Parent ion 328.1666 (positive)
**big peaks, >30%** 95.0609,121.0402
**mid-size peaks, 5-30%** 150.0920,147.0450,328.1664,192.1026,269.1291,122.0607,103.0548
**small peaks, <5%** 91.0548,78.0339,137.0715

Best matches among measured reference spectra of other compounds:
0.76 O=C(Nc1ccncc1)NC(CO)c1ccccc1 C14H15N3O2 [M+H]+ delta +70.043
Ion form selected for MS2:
[M+H]+
Suggest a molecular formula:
C18H21N3O3
What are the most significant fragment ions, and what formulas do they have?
192.1026 C11H14NO2+, 150.0920 C9H12NO+, 147.0450 C9H7O2+, 121.0402 C6H5N2O+, 95.0609 C5H7N2+
Marker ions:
91.0548 = benzyl/tropylium
Give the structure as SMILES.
CCOc1ccccc1C(CC(=O)Nc1ccncc1)NC(C)=O
Identity:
3-acetamido-3-(2-ethoxyphenyl)-N-(pyridin-4-yl)propanamide
Instrument:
Bruker timsTOF Pro 2
Collision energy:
stepped 20/40/60 eV
CCS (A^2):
183.4
